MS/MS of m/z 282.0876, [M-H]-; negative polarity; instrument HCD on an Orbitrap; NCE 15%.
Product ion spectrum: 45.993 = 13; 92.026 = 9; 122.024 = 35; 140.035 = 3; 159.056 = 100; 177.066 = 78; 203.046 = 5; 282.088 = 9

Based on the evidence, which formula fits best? C15H13N3O3
SMILES: CN1C(=O)c2ccccc2NC1c1ccc([N+](=O)[O-])cc1
